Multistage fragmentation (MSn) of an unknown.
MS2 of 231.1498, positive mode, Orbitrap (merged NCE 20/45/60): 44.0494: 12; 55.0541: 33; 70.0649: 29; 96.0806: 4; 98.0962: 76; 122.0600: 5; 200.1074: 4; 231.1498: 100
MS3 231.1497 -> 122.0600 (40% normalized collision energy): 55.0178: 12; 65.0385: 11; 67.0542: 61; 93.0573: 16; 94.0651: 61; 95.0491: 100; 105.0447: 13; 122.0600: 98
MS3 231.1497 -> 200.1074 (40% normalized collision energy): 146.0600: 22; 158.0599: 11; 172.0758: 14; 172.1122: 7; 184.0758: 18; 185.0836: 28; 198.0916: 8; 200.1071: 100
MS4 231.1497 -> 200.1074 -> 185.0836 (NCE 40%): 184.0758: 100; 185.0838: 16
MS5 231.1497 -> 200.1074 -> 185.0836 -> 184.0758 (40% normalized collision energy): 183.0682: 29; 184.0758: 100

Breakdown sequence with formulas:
C14H19N2O+ -(CH5N)-> C13H14NO+ -(CH3)-> C12H11NO+ -(H)-> C12H10NO+
{"adduct": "[M+H]+", "formula": "C14H18N2O", "smiles": "C1CN(C)CCC1c1c[nH]c2ccc(O)cc12"}
